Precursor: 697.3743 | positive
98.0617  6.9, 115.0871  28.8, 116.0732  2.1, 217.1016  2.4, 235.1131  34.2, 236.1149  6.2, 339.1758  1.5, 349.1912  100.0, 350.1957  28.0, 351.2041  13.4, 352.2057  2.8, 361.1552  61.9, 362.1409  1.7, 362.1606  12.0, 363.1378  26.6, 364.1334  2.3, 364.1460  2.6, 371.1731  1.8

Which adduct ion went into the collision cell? [2M+H]+. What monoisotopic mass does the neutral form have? 348.1838. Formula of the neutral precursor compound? C22H24N2O2. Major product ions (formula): 349.1912 C22H25N2O2+, 235.1131 C17H15O+, 115.0871 C5H11N2O+, 98.0617 C5H8NO+. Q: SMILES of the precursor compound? c1(CCCC(=O)NC2CCC(=O)NC2)ccc2c(c1)-c1ccccc1C2. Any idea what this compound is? 4-(9H-fluoren-3-yl)-N-(6-oxopiperidin-3-yl)butanamide. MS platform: Bruker timsTOF Pro 2. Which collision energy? 20/40/60 eV combined. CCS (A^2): 252.7.
